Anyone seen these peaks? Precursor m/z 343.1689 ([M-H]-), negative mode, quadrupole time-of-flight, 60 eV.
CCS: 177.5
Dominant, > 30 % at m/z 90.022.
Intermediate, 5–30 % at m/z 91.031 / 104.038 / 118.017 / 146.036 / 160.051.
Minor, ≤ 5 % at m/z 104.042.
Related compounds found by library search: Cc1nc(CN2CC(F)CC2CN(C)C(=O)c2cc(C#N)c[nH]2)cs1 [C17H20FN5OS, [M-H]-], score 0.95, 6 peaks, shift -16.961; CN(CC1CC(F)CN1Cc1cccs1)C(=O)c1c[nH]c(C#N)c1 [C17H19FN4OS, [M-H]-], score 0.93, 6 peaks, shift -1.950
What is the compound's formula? C17H21FN6O
Best-matching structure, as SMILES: CN(CC1CC(F)CN1Cc1cnn(C)c1)C(=O)c1cc(C#N)c[nH]1
